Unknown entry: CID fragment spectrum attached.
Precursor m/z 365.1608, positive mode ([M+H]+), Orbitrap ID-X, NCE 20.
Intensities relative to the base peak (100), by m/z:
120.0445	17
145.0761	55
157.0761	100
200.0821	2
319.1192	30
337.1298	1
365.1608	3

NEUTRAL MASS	364.1535
PRECURSOR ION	C20H21N4O3+
FRAGMENTS	319.1192 C18H15N4O2+; 157.0761 C10H9N2+; 145.0761 C9H9N2+; 120.0445 C7H6NO+
NEUTRAL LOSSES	C2H6O (ethanol) to 319.1192
FORMULA	C20H20N4O3
RDBE	13
GROUPS	ester; urea; benzene ring; pyrazole
SMILES	CCOC(=O)c1ccc(NC(=O)NCc2ccc(-n3cccn3)cc2)cc1
